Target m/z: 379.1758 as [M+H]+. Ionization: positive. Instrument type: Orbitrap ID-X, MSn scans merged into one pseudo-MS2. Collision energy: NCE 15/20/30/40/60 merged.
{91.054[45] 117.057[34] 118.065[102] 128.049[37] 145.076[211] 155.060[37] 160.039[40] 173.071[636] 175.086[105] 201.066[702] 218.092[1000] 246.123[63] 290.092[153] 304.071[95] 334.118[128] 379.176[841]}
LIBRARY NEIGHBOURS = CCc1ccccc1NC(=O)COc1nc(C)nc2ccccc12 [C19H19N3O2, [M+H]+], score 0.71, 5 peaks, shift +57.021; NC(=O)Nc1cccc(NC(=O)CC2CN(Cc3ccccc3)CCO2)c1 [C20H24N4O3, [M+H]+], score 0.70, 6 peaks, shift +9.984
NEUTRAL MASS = 378.1692
FORMULA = C21H22N4O3
SMILES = CCOc1ncc(C)c2c1C(c1ccc(C#N)cc1OC)C(C(N)=O)=C(C)N2
NAME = Finerenone
